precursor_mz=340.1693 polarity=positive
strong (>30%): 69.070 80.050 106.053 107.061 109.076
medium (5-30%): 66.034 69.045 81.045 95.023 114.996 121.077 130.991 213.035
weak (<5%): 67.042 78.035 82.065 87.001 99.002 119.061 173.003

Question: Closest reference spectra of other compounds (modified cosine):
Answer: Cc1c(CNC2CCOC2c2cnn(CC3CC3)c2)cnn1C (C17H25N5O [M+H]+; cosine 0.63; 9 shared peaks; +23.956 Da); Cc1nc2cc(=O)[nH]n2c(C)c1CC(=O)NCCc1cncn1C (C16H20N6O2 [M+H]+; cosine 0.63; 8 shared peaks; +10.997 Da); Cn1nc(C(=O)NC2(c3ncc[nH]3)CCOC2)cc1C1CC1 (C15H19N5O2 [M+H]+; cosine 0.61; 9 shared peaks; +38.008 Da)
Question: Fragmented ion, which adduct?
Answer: [M+H]+
Question: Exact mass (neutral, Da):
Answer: 339.1617
Question: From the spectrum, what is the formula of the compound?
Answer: C16H25N3O3S
Question: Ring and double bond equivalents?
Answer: 6
Question: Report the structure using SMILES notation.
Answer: C1CCCCCC(NC(=O)CS(=O)(=O)c2nccn2C2CC2)C1
Question: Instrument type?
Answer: Bruker timsTOF Pro 2
Question: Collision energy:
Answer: 60 eV
Question: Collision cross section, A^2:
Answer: 184.0
